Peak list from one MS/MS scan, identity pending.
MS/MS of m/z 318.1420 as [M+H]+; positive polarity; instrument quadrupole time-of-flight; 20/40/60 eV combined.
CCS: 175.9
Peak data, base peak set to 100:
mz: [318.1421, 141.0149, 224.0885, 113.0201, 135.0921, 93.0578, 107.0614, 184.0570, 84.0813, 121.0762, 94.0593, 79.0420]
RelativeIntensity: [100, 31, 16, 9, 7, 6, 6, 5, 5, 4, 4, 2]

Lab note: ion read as [M+H]+, so M = 318.1420 - 1.0073 = 317.1347 Da.
Searched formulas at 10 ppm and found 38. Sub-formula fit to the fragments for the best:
C12H15N9O2 -0.5 ppm, 100%
C17H17F2N3O +2.4 ppm, 100%
C11H19N5O6 +3.8 ppm, 100%
Although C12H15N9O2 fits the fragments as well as C17H17F2N3O does, the formula is C17H17F2N3O (+2.4 ppm, RDBE 10).
Reading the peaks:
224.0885 C12H12F2NO+, loss of C5H6N2
141.0149 C7H3F2O+, loss of C10H15N3
135.0921 C8H11N2+, loss of C9H7F2NO
113.0201 C6H3F2+, loss of C11H15N3O
93.0578 C6H7N+, loss of C11H11F2N2O
Substructure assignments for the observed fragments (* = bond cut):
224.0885 *CCN(C(=O)c1ccc(F)c(F)c1)C(C)C*
141.0149 *C(=O)c1ccc(F)c(F)c1
113.0201 *c1ccc(F)c(F)c1
It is 1-(3,4-difluorobenzoyl)-2-methyl-4-(pyridin-4-yl)piperazine, C17H17F2N3O; SMILES string CC1CN(c2ccncc2)CCN1C(=O)c1ccc(F)c(F)c1.
